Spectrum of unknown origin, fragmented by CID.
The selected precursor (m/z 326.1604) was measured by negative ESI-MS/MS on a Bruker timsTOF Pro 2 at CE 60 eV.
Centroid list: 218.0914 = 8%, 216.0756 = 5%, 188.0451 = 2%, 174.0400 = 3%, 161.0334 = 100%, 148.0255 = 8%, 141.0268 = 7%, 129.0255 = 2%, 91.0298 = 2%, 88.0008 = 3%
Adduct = [M-H]-
Formula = C15H20F3N5
Smiles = CCn1cc(CN2CCCC(c3ncc(C(F)(F)F)[nH]3)C2)cn1
Name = 1-[(1-ethyl-1H-pyrazol-4-yl)methyl]-3-[5-(trifluoromethyl)-1H-imidazol-2-yl]piperidine
